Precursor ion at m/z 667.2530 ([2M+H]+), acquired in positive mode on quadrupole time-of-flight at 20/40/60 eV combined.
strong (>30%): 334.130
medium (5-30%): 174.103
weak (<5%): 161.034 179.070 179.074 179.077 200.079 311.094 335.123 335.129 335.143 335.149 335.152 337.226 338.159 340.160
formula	C18H15N5O2
fragments	334.130 C18H16N5O2+, 174.103 C10H12N3+
smiles	Cc1cnc(-c2cccc(NC(=O)c3cc(-c4ccco4)[nH]n3)c2)[nH]1
